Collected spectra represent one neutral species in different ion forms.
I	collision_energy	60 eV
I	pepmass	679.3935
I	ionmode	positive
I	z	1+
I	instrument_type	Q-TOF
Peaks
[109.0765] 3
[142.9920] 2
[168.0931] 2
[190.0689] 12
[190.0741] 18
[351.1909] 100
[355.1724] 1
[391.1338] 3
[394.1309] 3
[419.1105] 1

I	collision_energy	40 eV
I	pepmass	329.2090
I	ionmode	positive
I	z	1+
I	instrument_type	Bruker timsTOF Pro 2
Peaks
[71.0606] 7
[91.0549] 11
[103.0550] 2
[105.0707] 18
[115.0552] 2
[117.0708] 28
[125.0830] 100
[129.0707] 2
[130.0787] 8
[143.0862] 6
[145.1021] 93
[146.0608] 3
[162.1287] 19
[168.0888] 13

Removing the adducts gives 328.2021 from 679.3935 as [2M+Na]+; 328.2017 from 329.2090 as [M+H]+.
Formula	C17H24N6O
Fragments	from the [2M+Na]+ precursor, 351.1909 C17H24N6NaO+, 190.0741 C8H8N5O+, 190.0689 C6H9N5NaO+, 109.0765 C6H9N2+
Smiles	CCC1Cc2ccccc2CN1C(=O)NCc1nnc(N(C)C)[nH]1
